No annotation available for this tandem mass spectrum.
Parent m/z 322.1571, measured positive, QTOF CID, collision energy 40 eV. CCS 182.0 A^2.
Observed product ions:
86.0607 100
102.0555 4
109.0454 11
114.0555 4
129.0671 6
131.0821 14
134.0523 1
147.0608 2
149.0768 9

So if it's [M+H]+, the molecule itself is 322.1571 - 1.0073 = 321.1498 Da.
Of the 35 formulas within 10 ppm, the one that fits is C16H20FN3O3 (+3.0 ppm, RDBE 8).
Observed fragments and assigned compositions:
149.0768 C10H10F+, loss of C6H11N3O3
131.0821 C5H11N2O2+, loss of C11H10FNO
129.0671 C5H9N2O2+, loss of C11H12FNO
114.0555 C5H8NO2+, loss of C11H13FN2O
109.0454 C7H6F+, loss of C9H15N3O3; fluorobenzyl
102.0555 C4H8NO2+, loss of C12H13FN2O
86.0607 C4H8NO+, loss of C12H13FN2O2
Fragment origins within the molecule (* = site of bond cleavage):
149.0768 *C1CC(c2cccc(F)c2)C1
131.0821 *N1CCOC(C(N)=O)C1
129.0671 *N1CCOC(C(N)=O)C1
109.0454 *C(*)c1cccc(F)c1
The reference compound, NC(=O)C1CN(C(=O)NC2CC(c3cccc(F)c3)C2)CCO1, has the formula C16H20FN3O3.
